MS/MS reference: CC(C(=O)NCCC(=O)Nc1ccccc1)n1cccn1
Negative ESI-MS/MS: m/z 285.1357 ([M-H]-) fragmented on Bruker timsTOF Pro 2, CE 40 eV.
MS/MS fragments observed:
67.0317 3 C3H3N2-
92.0515 100 C6H6N-
118.0302 2 C7H4NO-
138.0667 3 C6H8N3O-
144.0451 2 C9H6NO-
146.0615 31 C9H8NO-
163.0882 6 C9H11N2O-
